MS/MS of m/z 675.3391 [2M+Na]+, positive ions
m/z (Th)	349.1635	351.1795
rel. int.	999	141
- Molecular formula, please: C18H22N4O2
- Note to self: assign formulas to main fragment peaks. 349.1635 C18H22N4NaO2+
- Instrument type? Bruker timsTOF Pro 2
- CE: 40 eV
- Collision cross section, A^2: 252.7
